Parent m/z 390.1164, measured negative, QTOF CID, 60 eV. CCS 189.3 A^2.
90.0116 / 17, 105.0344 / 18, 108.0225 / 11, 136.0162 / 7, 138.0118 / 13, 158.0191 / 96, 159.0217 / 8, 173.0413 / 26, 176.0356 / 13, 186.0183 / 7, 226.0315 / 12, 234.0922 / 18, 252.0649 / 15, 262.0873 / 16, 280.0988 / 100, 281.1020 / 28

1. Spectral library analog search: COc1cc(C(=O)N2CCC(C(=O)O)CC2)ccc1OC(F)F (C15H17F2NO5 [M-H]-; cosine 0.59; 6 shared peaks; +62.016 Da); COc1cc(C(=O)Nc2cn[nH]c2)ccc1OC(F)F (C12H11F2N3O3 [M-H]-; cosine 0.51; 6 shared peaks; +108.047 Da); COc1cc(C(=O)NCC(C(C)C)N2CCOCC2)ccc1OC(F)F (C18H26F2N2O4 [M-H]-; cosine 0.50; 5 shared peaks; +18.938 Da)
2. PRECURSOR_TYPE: [M-H]-
3. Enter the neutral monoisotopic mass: 391.1231
4. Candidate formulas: C20H19F2NO5 (+1.4 ppm), C16H21N7OS2 (-3.1 ppm), C14H18N9O3P (-8.6 ppm); 129 CHNOPSFCl formulas within 10 ppm
5. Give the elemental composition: C20H19F2NO5
6. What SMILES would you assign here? COc1cc(C(=O)N2C(C(=O)O)CCC2c2ccccc2)ccc1OC(F)F
